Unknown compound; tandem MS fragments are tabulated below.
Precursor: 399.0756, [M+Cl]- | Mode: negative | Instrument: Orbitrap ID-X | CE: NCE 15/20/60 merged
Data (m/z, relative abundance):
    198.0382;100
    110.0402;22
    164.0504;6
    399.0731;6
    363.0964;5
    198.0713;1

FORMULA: C18H18F2N2O2S
GROUPS: amide, thioether, benzene ring, aryl fluoride
SMILES: O=C(CCSCCC(=O)Nc1cccc(F)c1)Nc1cccc(F)c1
NAME: 3-{[3-(3-fluoroanilino)-3-oxopropyl]sulfanyl}-N-(3-fluorophenyl)propanamide
